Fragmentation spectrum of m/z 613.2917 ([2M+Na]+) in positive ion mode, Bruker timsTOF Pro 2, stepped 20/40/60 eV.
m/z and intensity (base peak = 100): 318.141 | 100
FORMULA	C12H20F3N3O2
PRECURSOR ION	C24H40F6N6NaO4+
